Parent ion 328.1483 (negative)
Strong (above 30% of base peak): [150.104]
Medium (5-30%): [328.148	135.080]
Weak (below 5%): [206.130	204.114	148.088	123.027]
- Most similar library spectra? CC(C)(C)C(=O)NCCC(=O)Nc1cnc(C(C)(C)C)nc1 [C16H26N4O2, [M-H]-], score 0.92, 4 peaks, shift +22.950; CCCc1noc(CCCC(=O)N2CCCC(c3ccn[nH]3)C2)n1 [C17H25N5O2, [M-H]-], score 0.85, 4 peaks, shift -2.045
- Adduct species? [M-H]-
- Neutral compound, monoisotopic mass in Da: 329.1562
- what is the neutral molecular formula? C18H23N3OS
- Peak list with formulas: 206.130 C11H16N3O-, 150.104 C8H12N3-
- Proposed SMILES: CC(SCc1ccccc1)C(=O)Nc1c2c(nn1C)CCCC2
- Structure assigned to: 2-(benzylsulfanyl)-N-(2-methyl-4,5,6,7-tetrahydro-2H-indazol-3-yl)propanamide
- Instrument: Bruker timsTOF Pro 2
- Collision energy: stepped 20/40/60 eV
- Collision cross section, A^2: 183.7
